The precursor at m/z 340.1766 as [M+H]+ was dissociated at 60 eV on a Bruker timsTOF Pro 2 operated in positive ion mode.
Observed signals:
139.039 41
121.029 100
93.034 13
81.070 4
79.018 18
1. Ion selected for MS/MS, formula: C17H26NO6+
2. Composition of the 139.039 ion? C7H7O3+
3. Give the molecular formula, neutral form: C17H25NO6
4. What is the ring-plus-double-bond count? 6
5. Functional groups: carboxylic acid, amide, furan
6. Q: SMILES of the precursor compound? Cc1oc(CN(C)C(=O)C(C)OCC2CCCCO2)cc1C(=O)O
